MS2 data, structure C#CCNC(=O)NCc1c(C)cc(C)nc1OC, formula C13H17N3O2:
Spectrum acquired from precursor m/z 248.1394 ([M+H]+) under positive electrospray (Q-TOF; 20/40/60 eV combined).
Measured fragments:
m/e RelativeIntensity assignment
77.0391 15
79.0547 7
91.0546 17 C7H7+
93.0703 7
106.0656 23 C7H8N+
107.0733 18 C7H9N+
116.0502 7 C8H6N+
118.0655 8 C8H8N+
120.0811 38 C8H10N+
122.0970 12 C8H12N+
135.0684 22 C8H9NO+
138.0918 30 C8H12NO+
150.0920 100 C9H12NO+
193.0977 26 C10H13N2O2+
248.1399 28 C13H18N3O2+
CCS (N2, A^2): 156.3
